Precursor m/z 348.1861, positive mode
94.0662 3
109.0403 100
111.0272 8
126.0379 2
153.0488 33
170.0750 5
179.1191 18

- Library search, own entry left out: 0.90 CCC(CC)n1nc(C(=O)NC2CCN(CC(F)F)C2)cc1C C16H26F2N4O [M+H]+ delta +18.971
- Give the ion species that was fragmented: [M+H]+
- Exact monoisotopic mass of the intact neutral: 347.1780
- Formulas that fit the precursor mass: C17H31ClNO2P (+2.1 ppm), C17H25N5OS (+2.4 ppm), C16H27ClFN3O2 (+3.6 ppm), C16H29NO5S (+6.3 ppm), C16H24F3N3O2 (-9.3 ppm); 34 CHNOPSFCl formulas within 10 ppm
- Based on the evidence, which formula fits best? C17H25N5OS
- Assign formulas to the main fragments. 179.1191 C10H15N2O+; 170.0750 C7H12N3S+; 153.0488 C7H9N2S+; 109.0403 C5H5N2O+
- Putative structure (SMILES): CCC(CC)n1ncc(C(=O)NC2CCc3nc(N)sc3C2)c1C
- Instrument: Bruker timsTOF Pro 2
- Collision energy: 40 eV
- Collision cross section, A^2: 197.2
